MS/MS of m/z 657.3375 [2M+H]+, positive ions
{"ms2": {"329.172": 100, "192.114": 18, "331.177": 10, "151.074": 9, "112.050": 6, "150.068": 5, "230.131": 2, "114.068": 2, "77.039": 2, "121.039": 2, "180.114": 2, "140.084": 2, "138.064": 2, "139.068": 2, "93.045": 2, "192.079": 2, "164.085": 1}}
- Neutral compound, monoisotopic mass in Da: 328.1648
- Candidate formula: C16H20N6O2
- What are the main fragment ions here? 329.172 C16H21N6O2+; 192.114 C10H14N3O+; 112.050 C4H6N3O+
- Proposed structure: [nH]1nc(C2C(C3CC3)CCN2C(=O)c2nccc(C)n2)n(C)c1=O
- Which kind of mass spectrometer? Bruker timsTOF Pro 2
- Collision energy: stepped 20/40/60 eV
- CCS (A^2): 252.9
